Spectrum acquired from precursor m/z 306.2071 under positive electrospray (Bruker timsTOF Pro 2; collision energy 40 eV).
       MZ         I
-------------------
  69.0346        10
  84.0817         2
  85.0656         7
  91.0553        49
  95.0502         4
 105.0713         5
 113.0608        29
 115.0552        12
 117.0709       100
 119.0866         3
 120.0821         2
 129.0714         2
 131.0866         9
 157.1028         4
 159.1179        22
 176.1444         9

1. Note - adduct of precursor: [M+H]+
2. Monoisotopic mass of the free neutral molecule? 305.1991
3. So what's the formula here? C18H27NO3
4. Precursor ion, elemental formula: C18H28NO3+
5. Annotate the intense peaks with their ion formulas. 159.1179 C12H15+; 117.0709 C9H9+; 115.0552 C9H7+; 113.0608 C6H9O2+; 91.0553 C7H7+
6. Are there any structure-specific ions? 91.0553 = benzyl/tropylium
7. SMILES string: CC1OCCC1C(=O)NCC(C)(Cc1ccccc1)C(C)O
8. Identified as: N-(2-benzyl-3-hydroxy-2-methylbutyl)-2-methyloxolane-3-carboxamide
